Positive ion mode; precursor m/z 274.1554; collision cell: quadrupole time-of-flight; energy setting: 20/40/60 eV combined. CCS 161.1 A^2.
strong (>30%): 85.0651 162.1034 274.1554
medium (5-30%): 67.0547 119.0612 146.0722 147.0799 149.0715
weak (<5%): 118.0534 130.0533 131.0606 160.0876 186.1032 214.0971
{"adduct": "[M+H]+", "precursor_ion": "C15H20N3O2+", "formula": "C15H19N3O2", "groups": "amide, benzene ring, imidazole", "smiles": "CC1CCC(C(=O)N(C)c2nc3ccccc3n2C)O1"}
